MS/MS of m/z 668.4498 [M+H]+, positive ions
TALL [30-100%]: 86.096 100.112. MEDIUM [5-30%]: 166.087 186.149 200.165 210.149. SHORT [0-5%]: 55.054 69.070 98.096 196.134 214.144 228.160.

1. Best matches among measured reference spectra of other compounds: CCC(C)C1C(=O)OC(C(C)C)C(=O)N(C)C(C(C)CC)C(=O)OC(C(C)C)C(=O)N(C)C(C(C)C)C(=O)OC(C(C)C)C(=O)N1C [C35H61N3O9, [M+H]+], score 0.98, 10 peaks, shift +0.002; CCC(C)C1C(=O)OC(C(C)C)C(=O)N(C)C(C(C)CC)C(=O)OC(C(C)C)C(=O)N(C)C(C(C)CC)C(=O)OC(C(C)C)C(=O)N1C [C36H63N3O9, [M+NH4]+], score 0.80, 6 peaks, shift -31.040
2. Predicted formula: C35H61N3O9
3. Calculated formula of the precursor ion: C35H62N3O9+
4. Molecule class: Depsipeptides
5. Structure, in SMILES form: CCC(C)C1C(=O)OC(C(C)C)C(=O)N(C)C(C(C)C)C(=O)OC(C(C)C)C(=O)N(C)C(C(C)C)C(=O)OC(CC(C)C)C(=O)N1C
6. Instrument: Orbitrap ID-X
7. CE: NCE 60
